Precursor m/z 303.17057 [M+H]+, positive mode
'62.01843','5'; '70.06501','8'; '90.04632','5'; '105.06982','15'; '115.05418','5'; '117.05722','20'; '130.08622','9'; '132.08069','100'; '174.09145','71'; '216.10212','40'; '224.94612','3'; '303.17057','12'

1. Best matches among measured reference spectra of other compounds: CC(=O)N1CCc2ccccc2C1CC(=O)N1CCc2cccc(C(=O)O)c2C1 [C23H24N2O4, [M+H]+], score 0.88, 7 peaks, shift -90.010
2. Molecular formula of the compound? C17H22N2O3
3. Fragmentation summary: 216.10212 C13H14NO2+, 174.09145 C11H12NO+, 132.08069 C9H10N+
4. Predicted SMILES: CC(=O)N1CCc2ccccc2C1CC(=O)N1CC(C)(O)C1
5. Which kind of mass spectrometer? Orbitrap ID-X, MSn scans merged into one pseudo-MS2
6. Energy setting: NCE 15/20/40/60 merged
